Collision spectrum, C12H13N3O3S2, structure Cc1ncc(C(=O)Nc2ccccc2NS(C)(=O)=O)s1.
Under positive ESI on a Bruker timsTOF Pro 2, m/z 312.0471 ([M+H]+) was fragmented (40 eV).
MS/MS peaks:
mz,intensity,formula
98.0066,21,C4H4NS+
99.0146,48,C4H5NS+
100.0226,100,C4H6NS+
126.0018,22,C5H4NOS+
131.0617,18,
134.0483,71,C7H6N2O+
159.0562,33,
191.0642,12,C10H11N2S+
192.0357,35,
200.0826,79,
216.0595,74,C11H10N3S+
232.0549,21,C11H10N3OS+
CCS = 170.0
